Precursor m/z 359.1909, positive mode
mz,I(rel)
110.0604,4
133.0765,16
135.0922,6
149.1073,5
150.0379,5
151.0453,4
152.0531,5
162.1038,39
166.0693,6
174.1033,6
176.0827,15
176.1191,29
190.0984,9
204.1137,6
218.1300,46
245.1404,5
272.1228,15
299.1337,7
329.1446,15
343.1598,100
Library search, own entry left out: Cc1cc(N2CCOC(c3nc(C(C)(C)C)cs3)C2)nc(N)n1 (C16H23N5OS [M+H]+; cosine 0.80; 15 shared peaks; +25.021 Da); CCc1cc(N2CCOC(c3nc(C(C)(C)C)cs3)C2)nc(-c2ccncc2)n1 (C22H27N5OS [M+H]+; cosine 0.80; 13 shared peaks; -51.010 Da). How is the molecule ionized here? [M+H]+. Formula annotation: C19H26N4OS. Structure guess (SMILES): Cc1cc(N2CCOC(c3nc(C(C)(C)C)cs3)C2)nc(C2CC2)n1. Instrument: Bruker timsTOF Pro 2. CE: 60 eV. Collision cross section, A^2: 184.5.
